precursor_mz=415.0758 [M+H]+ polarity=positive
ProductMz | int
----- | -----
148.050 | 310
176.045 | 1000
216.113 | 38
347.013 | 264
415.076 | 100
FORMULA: C19H19BrN4O2
FRAGMENTS: 347.013 C14H12BrN4O2+; 216.113 C12H14N3O+; 176.045 C8H6N3O2+; 148.050 C7H6N3O+
SMILES: O=C(Cn1c(=O)n(C2CCCC2)c2ncccc21)Nc1ccc(Br)cc1
NAME: N-(4-BROMOPHENYL)-2-{3-CYCLOPENTYL-2-OXO-1H,2H,3H-IMIDAZO[4,5-B]PYRIDIN-1-YL}ACETAMIDE
INSTRUMENT: Orbitrap ID-X
COLLISION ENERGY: NCE 30%
